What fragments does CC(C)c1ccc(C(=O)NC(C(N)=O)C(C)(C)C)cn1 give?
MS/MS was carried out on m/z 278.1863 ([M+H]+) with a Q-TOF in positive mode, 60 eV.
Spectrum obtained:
Minor [≤ 5 %]: 122.0485 [C6H6N2O+] | Moderate [5–30 %]: 77.0399 [C6H5+] 78.0350 [C5H4N+] 79.0554 [C6H7+] 107.0735 [C7H9N+] 133.0767 [C8H9N2+] 134.0608 [C8H8NO+] 147.0927 [C9H11N2+] 148.0767 [C9H10NO+] 161.0718 [C9H9N2O+] 165.1038 [C9H13N2O+] 177.1051 [C10H13N2O+] 187.0871 [C11H11N2O+] 188.0956 [C11H12N2O+] 203.1187 [C12H15N2O+] | Major [> 30 %]: 106.0661 [C7H8N+] 120.0816 [C8H10N+] 121.0894 [C8H11N+] 149.0726 [C8H9N2O+] 150.0813 [C8H10N2O+]
